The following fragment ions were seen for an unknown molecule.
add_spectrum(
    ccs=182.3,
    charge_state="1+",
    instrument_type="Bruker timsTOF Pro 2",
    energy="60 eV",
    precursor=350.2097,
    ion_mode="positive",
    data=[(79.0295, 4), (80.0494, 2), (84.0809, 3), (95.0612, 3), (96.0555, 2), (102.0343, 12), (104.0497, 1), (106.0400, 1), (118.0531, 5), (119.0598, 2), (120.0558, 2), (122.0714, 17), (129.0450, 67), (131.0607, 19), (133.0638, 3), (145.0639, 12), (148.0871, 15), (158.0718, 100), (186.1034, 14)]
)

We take [M+H]+, so the intact neutral weighs 350.2097 - 1.0073 = 349.2024 Da.
Searched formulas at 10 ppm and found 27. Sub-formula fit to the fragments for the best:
C16H24FN7O -0.6 ppm, 100%
C18H28ClN5 -2.6 ppm, 99%
C19H23N7 +2.7 ppm, 99%
C18H27N3O4 +6.5 ppm, 99%
C16H27N7S -7.0 ppm, 99%
Fragment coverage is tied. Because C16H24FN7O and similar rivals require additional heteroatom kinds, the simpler C19H23N7 is chosen (+2.7 ppm; RDBE 12).
Peak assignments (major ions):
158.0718 C9H8N3+, loss of C10H16N4
148.0871 C8H10N3+, loss of C11H14N4
131.0607 C8H7N2+, loss of C11H17N5
129.0450 C8H5N2+, loss of C11H19N5
122.0714 C6H8N3+, loss of C13H16N4
Proposed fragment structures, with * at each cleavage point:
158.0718 *CNc1cnc2ccccc2n1
148.0871 *CCN(CC*)c1ncccn1
131.0607 *c1cnc2ccccc2n1
129.0450 *c1cnc2ccccc2n1
So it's c1cnc(N2CCN(CCCNc3cnc4ccccc4n3)CC2)nc1, which fits C19H23N7.
